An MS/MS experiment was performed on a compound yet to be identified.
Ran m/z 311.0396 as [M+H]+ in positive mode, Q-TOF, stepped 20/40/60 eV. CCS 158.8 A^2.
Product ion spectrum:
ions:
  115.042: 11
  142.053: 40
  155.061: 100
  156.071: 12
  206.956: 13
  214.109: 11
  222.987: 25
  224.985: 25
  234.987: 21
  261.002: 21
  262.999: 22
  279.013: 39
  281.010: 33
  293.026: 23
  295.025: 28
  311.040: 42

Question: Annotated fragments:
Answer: 279.013 C12H12BrN2O+; 261.002 C12H10BrN2+; 234.987 C10H8BrN2+; 222.987 C9H8BrN2+; 206.956 C8H4BrN2+; 155.061 C10H7N2+; 142.053 C9H6N2+; 115.042 C8H5N+
Question: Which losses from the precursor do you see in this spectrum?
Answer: CH4O (methanol) to 279.013
Question: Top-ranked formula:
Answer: C13H15BrN2O2
Question: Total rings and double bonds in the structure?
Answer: 7
Question: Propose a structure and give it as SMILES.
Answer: COC1CC(CO)N(c2ccc(C#N)cc2Br)C1
